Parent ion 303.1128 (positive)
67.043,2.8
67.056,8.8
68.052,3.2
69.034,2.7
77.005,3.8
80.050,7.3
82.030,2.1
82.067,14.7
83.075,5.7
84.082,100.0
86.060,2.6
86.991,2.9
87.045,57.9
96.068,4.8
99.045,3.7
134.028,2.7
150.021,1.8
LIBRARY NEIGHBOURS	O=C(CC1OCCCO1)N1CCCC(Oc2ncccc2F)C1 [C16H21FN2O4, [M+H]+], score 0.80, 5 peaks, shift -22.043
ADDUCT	[M+H]+
FORMULA	C11H18N4O4S
SMILES	C(CCC(=O)O)S(=O)(=O)N1CCCC(n2ccnn2)C1
NAME	4-{[3-(1H-1,2,3-triazol-1-yl)piperidin-1-yl]sulfonyl}butanoic acid
INSTRUMENT	Bruker timsTOF Pro 2
COLLISION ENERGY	60 eV
CCS	165.1
